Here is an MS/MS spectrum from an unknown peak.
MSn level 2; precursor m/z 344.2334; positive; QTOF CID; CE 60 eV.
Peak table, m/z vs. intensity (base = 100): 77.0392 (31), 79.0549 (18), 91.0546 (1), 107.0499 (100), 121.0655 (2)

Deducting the [M+H]+ adduct from the precursor gives 344.2334 - 1.0073 = 343.2261 Da.
formula_candidates=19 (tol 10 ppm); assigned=C20H29N3O2; error=+0.4 ppm; rdbe=8
Interpreting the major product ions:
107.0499 C7H7O+, loss of C13H23N3O
79.0549 C6H7+, loss of C14H23N3O2
77.0392 C6H5+, loss of C14H25N3O2; phenyl
Best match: O=C1NCCN1C1CCN(Cc2ccccc2OC2CCCC2)CC1 [C20H29N3O2]
